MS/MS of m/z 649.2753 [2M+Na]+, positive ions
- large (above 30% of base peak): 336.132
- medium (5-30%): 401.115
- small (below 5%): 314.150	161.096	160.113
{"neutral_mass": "313.1426", "formula": "C17H19N3O3", "fragments": "336.132 C17H19N3NaO3+, 161.096 C11H13O+", "smiles": "Cc1ccc(N2CCCC(NC(=O)c3cc(C)on3)C2=O)cc1", "instrument": "Bruker timsTOF Pro 2", "collision_energy": "20/40/60 eV combined", "ccs": "249.6"}
